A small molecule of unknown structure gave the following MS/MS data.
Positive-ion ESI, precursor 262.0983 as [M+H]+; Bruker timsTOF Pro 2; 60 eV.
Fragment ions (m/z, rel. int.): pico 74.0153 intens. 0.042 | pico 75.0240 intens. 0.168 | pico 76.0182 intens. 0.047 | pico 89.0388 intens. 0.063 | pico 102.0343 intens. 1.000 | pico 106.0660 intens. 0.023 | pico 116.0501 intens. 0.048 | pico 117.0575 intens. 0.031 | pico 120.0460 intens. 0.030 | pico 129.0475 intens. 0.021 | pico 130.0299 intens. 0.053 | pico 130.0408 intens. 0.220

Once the [M+H]+ adduct is accounted for, M = 262.0983 - 1.0073 = 261.0910 Da.
20 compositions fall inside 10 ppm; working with C16H11N3O (+3.1 ppm; RDBE 13).
Top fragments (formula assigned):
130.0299 C8H4NO+, loss of C8H8N2
116.0501 C8H6N+, loss of C8H6N2O
102.0343 C7H4N+, loss of C9H8N2O
89.0388 C7H5+, loss of C9H7N3O
75.0240 C6H3+, loss of C10H9N3O
Substructure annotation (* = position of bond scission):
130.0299 *C(=O)c1ccc(C#N)cc1
116.0501 *c1ccc2[nH]ccc2c1
102.0343 *c1ccc(C#N)cc1
75.0240 *c1ccc(*)cc1
The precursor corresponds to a C16H11N3O species with structure N#Cc1ccc(C(=O)Nc2ccc3[nH]ccc3c2)cc1.
